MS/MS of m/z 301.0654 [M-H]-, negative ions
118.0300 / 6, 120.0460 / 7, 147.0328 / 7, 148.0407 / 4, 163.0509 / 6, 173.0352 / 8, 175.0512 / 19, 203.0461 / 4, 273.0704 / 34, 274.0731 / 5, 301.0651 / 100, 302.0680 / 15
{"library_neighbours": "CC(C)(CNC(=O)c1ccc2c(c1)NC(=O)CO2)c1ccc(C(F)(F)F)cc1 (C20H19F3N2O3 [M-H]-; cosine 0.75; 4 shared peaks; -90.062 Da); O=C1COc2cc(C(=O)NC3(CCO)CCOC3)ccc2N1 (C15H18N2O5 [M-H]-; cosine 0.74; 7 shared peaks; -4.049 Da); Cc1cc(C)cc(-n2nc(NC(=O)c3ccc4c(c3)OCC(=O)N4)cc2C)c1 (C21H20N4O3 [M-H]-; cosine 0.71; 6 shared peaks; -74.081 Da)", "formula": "C15H14N2O3S", "precursor_ion": "C15H13N2O3S-", "smiles": "O=C1COc2cc(C(=O)NCCc3ccsc3)ccc2N1", "name": "3-oxo-N-[2-(thiophen-3-yl)ethyl]-3,4-dihydro-2H-1,4-benzoxazine-7-carboxamide", "instrument": "Bruker timsTOF Pro 2", "collision_energy": "20/40/60 eV combined", "ccs": "178.1"}
